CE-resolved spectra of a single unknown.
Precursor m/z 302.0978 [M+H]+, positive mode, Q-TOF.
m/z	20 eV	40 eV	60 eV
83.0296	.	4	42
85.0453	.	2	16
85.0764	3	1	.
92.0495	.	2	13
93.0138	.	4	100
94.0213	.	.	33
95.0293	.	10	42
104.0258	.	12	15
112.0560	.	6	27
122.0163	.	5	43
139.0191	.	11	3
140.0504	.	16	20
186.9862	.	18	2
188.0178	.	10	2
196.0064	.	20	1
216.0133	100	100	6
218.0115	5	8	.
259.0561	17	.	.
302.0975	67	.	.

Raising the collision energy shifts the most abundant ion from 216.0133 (C8H7FNO3S+) to 93.0138 (C6H2F+).
1. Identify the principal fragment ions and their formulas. 259.0561 C10H12FN2O3S+, 216.0133 C8H7FNO3S+, 196.0064 C8H6NO3S+, 186.9862 C7H4FO3S+, 95.0293 C6H4F+, 94.0213 C6H3F+, 93.0138 C6H2F+
2. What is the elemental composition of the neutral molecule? C12H16FN3O3S
3. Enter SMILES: c1cc(C(=O)N2CCNCC2)cc(S(=O)(=O)NC)c1F
